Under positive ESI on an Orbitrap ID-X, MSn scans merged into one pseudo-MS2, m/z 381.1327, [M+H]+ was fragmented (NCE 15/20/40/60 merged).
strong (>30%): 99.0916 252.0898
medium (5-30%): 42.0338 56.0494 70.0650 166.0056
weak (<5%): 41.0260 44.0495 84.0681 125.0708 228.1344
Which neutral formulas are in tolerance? C17H21ClN4O4 (+0.8 ppm), C12H24ClF3N4O2S (-1.7 ppm), C11H22ClN8O3P (+3.5 ppm), C15H26ClN2O5P (-3.6 ppm), C15H17F5N4O2 (-4.6 ppm); 68 CHNOPSFCl formulas within 5 ppm
Predicted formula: C17H21ClN4O4
Proposed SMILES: CCOC(=O)CNC(=O)N1CCN(Cc2nc3ccc(Cl)cc3o2)CC1
Compound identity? ETHYL 2-({4-[(6-CHLORO-1,3-BENZOXAZOL-2-YL)METHYL]PIPERAZINE-1-CARBONYL}AMINO)ACETATE
